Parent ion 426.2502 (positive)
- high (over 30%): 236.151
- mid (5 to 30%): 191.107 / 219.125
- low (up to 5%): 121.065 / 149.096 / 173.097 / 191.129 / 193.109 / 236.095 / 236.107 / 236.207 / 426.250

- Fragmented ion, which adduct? [M+H]+
- Exact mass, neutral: 425.2427
- Possible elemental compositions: C14H33FN9O3P (+0.3 ppm), C23H31N5O3 (+0.5 ppm), C16H37ClN7O2P (-1.3 ppm), C18H32ClN9O (+2.6 ppm), C22H36ClN3O3 (-3.8 ppm); 30 CHNOPSFCl formulas within 5 ppm
- What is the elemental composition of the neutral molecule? C23H31N5O3
- Groups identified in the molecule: amide, methoxy, benzene ring, piperazine
- Output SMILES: COc1ccccc1CC(C)CC(=O)N1CCN(c2nnc(C)c(C)c2C(N)=O)CC1
- Instrument: Orbitrap ID-X
- Which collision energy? NCE 30%
